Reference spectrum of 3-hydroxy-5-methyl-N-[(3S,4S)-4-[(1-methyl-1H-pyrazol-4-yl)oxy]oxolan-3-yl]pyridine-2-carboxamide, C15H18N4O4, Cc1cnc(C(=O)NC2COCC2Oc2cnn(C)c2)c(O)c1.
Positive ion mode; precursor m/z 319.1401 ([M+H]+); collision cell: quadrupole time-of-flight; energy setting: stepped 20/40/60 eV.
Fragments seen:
MEDIUM | 80.0496	99.0563
LARGE | 108.0445	111.0563	136.0394	167.0819	184.1086	319.1403
